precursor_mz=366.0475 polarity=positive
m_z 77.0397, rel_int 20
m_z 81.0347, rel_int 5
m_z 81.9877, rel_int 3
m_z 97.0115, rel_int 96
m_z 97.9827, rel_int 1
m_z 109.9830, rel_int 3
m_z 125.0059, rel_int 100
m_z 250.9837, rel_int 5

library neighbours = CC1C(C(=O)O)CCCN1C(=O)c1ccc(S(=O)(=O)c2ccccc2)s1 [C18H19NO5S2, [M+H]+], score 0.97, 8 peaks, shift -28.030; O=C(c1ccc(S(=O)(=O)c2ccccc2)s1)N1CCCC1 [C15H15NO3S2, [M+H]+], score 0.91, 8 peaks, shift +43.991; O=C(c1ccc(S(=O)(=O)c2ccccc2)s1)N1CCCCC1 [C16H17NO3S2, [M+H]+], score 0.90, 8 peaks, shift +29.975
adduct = [M+H]+
formula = C16H15NO5S2
fragments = 250.9837 C11H7O3S2+, 125.0059 C6H5OS+, 97.0115 C5H5S+, 81.9877 C4H2S+, 81.0347 C5H5O+, 77.0397 C6H5+
smiles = O=C(O)C1CCN(C(=O)c2ccc(S(=O)(=O)c3ccccc3)s2)C1
instrument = Bruker timsTOF Pro 2
collision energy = 60 eV
ccs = 186.5
